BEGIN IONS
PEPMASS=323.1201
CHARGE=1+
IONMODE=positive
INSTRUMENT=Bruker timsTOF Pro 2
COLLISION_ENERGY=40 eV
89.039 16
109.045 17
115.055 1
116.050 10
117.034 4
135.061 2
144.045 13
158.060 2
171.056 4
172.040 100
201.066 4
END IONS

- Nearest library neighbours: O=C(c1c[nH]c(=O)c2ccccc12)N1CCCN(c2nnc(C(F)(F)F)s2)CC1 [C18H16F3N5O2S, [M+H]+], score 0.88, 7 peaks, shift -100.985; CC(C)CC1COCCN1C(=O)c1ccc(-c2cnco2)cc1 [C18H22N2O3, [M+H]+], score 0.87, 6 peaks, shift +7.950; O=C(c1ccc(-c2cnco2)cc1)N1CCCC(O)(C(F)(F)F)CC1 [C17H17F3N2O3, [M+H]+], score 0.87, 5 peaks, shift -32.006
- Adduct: [M+H]+
- Candidate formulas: C19H15FN2O2 (+3.3 ppm), C13H23ClF4S (-5.2 ppm), C7H21F2N6O2PS (-7.5 ppm), C14H13F3N6 (-7.9 ppm), C12H22ClF3O4 (-9.5 ppm); 61 CHNOPSFCl formulas within 10 ppm
- Formula: C19H15FN2O2
- Fragment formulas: 172.040 C10H6NO2+, 144.045 C9H6NO+, 109.045 C7H6F+
- Which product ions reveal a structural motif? 109.045 = fluorobenzyl
- RDBE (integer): 13
- Putative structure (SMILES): C1C(c2ccccc2F)CN1C(=O)c1ccc(-c2cnco2)cc1
